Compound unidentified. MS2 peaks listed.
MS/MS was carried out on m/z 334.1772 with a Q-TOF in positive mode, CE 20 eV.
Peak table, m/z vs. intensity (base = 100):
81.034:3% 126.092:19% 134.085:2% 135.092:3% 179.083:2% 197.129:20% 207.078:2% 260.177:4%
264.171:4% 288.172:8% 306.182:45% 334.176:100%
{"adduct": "[M+H]+", "precursor_ion": "C17H24N3O4+", "fragments": "306.182 C16H24N3O3+, 288.172 C16H22N3O2+, 264.171 C14H22N3O2+, 260.177 C15H22N3O+, 197.129 C10H17N2O2+, 126.092 C7H12NO+, 81.034 C5H5O+", "neutral_losses": "CO (carbon monoxide) to 306.182", "formula": "C17H23N3O4", "groups": "amide; lactam; piperidine; piperazine; furan", "smiles": "Cc1ccc(N2CCN(C(=O)C(=O)N3CCCC(C)C3)CC2=O)o1", "name": "1-[4-(5-methylfuran-2-yl)-3-oxopiperazin-1-yl]-2-(3-methylpiperidin-1-yl)ethane-1,2-dione"}
